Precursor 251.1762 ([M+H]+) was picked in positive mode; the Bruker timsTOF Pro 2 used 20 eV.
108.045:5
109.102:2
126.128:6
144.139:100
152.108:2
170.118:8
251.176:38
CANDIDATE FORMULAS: C14H22N2O2 (+3.2 ppm), C13H27ClO2 (-4.1 ppm), C9H23ClN6 (+6.6 ppm), C7H19FN8O (+9.3 ppm); 7 CHNOPSFCl formulas within 10 ppm
FORMULA: C14H22N2O2
FRAGMENTS: 170.118 C9H16NO2+; 144.139 C8H18NO+; 126.128 C8H16N+; 108.045 C6H6NO+
RDBE: 5
GROUPS: amide, alcohol, pyrrolidine
SMILES: Cc1cc[nH]c1C(=O)N1CCC(CO)(C(C)C)C1
